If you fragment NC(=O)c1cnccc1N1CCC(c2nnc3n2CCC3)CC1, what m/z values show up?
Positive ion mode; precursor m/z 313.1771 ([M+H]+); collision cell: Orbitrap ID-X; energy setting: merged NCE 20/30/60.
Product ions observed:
#MZ | Relative (%)
159.0916 | 14
162.1027 | 6
169.0760 | 80
176.1182 | 7
187.0866 | 100
278.1405 | 14
296.1509 | 83
313.1769 | 89
